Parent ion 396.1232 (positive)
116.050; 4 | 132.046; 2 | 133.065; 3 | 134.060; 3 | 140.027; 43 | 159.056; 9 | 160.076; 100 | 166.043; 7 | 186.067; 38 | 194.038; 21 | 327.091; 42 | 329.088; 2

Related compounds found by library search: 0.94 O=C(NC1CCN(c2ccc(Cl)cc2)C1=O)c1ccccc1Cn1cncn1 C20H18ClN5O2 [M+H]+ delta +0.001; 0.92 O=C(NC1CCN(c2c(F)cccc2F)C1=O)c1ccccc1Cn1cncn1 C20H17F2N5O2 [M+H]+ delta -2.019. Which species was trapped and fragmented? [M+H]+. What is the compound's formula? C20H18ClN5O2. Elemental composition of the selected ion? C20H19ClN5O2+. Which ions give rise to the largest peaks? 327.091 C18H16ClN2O2+, 194.038 C10H9ClNO+, 166.043 C9H9ClN+, 160.076 C10H10NO+, 140.027 C7H7ClN+, 134.060 C8H8NO+, 116.050 C8H6N+. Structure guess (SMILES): C(c1ccccc1C(=O)NC1CCN(c2cccc(Cl)c2)C1=O)n1cncn1. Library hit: N-[1-(3-chlorophenyl)-2-oxopyrrolidin-3-yl]-2-[(1H-1,2,4-triazol-1-yl)methyl]benzamide. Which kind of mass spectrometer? Bruker timsTOF Pro 2. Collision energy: 40 eV. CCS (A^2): 187.6.
